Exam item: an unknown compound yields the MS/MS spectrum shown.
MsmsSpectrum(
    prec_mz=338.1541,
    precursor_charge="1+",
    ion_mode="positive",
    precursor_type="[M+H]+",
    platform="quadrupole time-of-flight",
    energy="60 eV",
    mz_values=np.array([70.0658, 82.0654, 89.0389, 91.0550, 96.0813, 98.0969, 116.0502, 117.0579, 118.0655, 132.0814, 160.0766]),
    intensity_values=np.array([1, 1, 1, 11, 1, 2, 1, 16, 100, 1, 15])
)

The [M+H]+ assignment implies a neutral mass of 338.1541 - 1.0073 = 337.1468 Da.
Formula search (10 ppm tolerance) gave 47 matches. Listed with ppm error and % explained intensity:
C16H21ClFN5 -0.4 ppm, 100%
C24H19NO +0.5 ppm, 100%
C16H23N3O3S +2.4 ppm, 100%
Explained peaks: C16H23N3O3S ties C24H19NO. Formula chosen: C16H23N3O3S (+2.4 ppm, RDBE 7).
Given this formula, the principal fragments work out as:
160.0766 C10H10NO+, loss of C6H14N2O2S
118.0655 C8H8N+, loss of C8H16N2O3S
117.0579 C8H7N+, loss of C8H17N2O3S
91.0550 C7H7+, loss of C9H17N3O3S; benzyl/tropylium
Rough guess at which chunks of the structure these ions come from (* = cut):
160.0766 *c1ccc2c(c1)N(C(C)=O)CC2
118.0655 *c1ccc2c(c1)N(*)CC2
117.0579 *c1ccc2c(c1)N(*)CC2
All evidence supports C16H23N3O3S with the connectivity CNCC1CCCN1S(=O)(=O)c1ccc2c(c1)N(C(C)=O)CC2.
